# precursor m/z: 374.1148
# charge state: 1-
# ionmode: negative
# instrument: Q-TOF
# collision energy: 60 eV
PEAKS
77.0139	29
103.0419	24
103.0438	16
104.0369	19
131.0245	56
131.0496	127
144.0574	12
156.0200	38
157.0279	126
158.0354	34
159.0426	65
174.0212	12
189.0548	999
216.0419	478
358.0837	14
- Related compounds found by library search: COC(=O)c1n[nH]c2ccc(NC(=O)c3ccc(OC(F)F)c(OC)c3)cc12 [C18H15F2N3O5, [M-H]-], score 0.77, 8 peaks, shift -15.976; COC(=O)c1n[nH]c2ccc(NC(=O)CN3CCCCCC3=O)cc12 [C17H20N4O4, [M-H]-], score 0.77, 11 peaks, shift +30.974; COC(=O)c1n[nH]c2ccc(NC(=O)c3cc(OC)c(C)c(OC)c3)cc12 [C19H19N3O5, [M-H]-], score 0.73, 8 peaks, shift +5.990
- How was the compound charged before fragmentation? [M-H]-
- State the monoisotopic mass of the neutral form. 375.1219
- Formula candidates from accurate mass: C21H17N3O4 (+0.5 ppm), C11H24ClFN5O4P (-4.7 ppm), C12H22N7O3PS (-5.8 ppm), C13H22ClN7O2S (-6.3 ppm), C19H16F3N3O2 (+7.0 ppm); 105 CHNOPSFCl formulas within 10 ppm
- Elemental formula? C21H17N3O4
- What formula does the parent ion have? C21H16N3O4-
- Identify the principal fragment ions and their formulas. 216.0419 C10H6N3O3-; 158.0354 C8H4N3O-; 156.0200 C8H2N3O-; 131.0245 C7H3N2O-
- Sum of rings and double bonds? 15
- Assigned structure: [nH]1nc(C(=O)OC)c2cc(NC(=O)c3cc4ccccc4cc3OC)ccc12
